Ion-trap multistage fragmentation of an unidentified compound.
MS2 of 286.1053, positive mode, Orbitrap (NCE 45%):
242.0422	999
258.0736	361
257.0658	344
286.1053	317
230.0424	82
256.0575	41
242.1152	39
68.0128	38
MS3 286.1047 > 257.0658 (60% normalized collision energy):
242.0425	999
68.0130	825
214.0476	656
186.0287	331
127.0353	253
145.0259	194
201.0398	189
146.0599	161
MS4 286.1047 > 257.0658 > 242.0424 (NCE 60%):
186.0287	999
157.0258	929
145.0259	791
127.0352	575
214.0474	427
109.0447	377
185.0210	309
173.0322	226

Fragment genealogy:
C14H17NNaO4+ -(C2H5)-> C12H12NNaO4+ -(CH3)-> C11H9NNaO4+
adduct: [M+Na]+
formula: C14H17NO4
smiles: CC(C)(C)OC(=O)N1Cc2ccccc2C1C(=O)O
